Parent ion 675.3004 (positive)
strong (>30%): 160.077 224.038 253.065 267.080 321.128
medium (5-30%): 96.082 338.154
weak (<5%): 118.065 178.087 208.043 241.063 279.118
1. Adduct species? [2M+H]+
2. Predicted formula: C16H23N3O3S
3. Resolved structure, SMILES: c1c(S(=O)(=O)N2CCC(N)CC2C)ccc2c1N(C(C)=O)CC2
4. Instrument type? Bruker timsTOF Pro 2
5. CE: 60 eV
6. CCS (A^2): 255.8
